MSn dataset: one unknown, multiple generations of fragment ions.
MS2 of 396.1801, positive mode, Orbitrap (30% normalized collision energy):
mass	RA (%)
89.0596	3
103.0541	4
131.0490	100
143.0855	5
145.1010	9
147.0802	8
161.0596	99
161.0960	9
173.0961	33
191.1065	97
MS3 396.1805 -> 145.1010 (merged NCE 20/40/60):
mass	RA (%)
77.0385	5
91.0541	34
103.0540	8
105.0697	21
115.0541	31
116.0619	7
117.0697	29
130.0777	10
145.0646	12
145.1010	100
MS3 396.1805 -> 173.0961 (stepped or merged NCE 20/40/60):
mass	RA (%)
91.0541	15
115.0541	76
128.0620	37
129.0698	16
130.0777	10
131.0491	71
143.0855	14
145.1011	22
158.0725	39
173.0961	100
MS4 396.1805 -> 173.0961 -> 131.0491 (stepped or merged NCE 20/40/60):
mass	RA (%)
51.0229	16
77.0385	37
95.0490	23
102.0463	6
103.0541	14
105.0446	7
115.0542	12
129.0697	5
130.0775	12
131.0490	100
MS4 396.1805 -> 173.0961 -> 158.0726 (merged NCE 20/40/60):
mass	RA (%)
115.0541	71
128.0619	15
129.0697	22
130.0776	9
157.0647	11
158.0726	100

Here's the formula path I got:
C23H26NO5+ -(C12H13NO5)-> C11H13+
C23H26NO5+ -(C11H13NO4)-> C12H13O+ -(C3H6)-> C9H7O+
C23H26NO5+ -(C11H13NO4)-> C12H13O+ -(CH3)-> C11H10O+
1. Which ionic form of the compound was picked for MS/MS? [M+H-H2O]+
2. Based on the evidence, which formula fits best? C23H27NO6
3. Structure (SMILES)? COc1ccccc1C1(C(=O)NCCC(O)c2ccc3c(c2)OCO3)CCOCC1
